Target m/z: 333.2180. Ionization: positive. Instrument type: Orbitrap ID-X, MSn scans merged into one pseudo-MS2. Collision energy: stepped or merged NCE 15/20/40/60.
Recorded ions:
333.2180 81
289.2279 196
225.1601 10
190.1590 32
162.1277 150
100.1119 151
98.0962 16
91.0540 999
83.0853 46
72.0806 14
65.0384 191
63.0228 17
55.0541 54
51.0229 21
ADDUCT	[M+H]+
FORMULA	C19H28N2O3
PRECURSOR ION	C19H29N2O3+
DIAGNOSTIC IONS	91.0540 = benzyl/tropylium
SMILES	CC(C)C(NC(=O)OCc1ccccc1)C(=O)NC1CCCCC1
